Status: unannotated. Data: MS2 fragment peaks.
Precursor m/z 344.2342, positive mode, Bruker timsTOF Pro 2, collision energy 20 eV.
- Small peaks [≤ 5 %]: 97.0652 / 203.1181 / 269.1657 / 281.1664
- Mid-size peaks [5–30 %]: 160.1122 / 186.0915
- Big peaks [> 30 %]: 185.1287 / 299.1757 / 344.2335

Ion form [M+H]+; neutral M computed as 344.2342 - 1.0073 = 343.2269.
At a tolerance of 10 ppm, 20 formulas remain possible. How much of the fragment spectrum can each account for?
C13H29N9S +0.8 ppm, 58%
C11H31FN7O2P +2.4 ppm, 68%
C20H29N3O2 +2.8 ppm, 99%
C10H27F2N9O2 +3.9 ppm, 72%
Best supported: C20H29N3O2, mass error +2.8 ppm, RDBE 8.
The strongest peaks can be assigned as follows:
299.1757 C18H23N2O2+, loss of dimethylamine or ethylamine (C2H7N)
269.1657 C17H21N2O+, loss of C3H9NO
186.0915 C12H12NO+, loss of C8H18N2O
185.1287 C9H17N2O2+, loss of C11H13N
160.1122 C11H14N+, loss of C9H16N2O2
Fragment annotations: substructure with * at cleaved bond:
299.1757 *C1(CNC(=O)N2CCC=C(c3ccccc3)C2)CCOCC1
186.0915 *C(=O)N1CCC=C(c2ccccc2)C1
185.1287 *C(=O)NCC1(N(C)C)CCOCC1
160.1122 *N1CCC=C(c2ccccc2)C1
Formula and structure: C20H29N3O2; CN(C)C1(CNC(=O)N2CCC=C(c3ccccc3)C2)CCOCC1
